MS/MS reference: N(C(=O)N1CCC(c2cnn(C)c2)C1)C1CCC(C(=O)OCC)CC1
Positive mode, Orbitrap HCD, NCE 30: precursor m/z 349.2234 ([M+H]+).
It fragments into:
81.0697 / 172 [C6H9+]; 123.0915 / 440 [C7H11N2+]; 135.0915 / 653 [C8H11N2+]; 152.1180 / 986 [C8H14N3+]; 178.0973 / 1000 [C9H12N3O+]; 195.1239 / 163 [C9H15N4O+]; 275.1869 / 121 [C15H23N4O+]; 349.2228 / 66 [C18H29N4O3+]
